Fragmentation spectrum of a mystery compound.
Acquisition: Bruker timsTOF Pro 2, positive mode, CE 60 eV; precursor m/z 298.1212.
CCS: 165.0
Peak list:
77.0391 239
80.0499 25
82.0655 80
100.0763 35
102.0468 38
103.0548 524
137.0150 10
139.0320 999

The [M+H]+ assignment implies a neutral mass of 298.1212 - 1.0073 = 297.1139 Da.
32 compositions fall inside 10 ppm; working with C15H20ClNO3 (+2.5 ppm; RDBE 6).
With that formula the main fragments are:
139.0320 C8H8Cl+, loss of C7H13NO3
103.0548 C8H7+, loss of C7H14ClNO3
102.0468 C8H6+, loss of C7H15ClNO3
100.0763 C5H10NO+, loss of C10H11ClO2
82.0655 C5H8N+, loss of C10H13ClO3
77.0391 C6H5+, loss of C9H16ClNO3; phenyl
Substructure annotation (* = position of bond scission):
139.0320 *Cc1cccc(C)c1Cl
103.0548 *Cc1cccc(C)c1*
102.0468 *Cc1cccc(C)c1*
We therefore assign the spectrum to c1(C)cccc(CC(=O)N2CC(OC)CC2CO)c1Cl, a compound of formula C15H20ClNO3.
